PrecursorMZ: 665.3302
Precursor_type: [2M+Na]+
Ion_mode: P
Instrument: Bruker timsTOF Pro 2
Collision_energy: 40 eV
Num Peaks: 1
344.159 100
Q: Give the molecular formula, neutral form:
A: C16H23N3O4
